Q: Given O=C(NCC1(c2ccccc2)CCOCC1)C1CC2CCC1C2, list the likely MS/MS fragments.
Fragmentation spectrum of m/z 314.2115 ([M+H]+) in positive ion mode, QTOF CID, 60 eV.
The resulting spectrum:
+++ (>30%) | 95.086 [C7H11+]
++ (5-30%) | 67.055 [C5H7+], 91.055 [C7H7+], 93.071 [C7H9+], 129.071 [C10H9+]
+ (<5%) | 115.055 [C9H7+], 128.063 [C10H8+], 131.086 [C10H11+], 142.079 [C11H10+]
Ion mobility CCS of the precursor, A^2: 176.2
